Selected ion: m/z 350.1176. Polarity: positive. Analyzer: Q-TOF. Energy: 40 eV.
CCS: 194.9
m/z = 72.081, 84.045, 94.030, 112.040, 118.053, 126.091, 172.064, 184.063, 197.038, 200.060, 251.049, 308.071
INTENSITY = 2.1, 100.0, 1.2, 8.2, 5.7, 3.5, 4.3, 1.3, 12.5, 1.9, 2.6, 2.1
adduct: [M+H]+
formula: C16H19N3O4S
groups: lactam, benzene ring
smiles: CC(C)N1CC(c2nc(-c3ccc(S(C)(=O)=O)cc3)no2)CC1=O
name: 4-[3-(4-methanesulfonylphenyl)-1,2,4-oxadiazol-5-yl]-1-(propan-2-yl)pyrrolidin-2-one
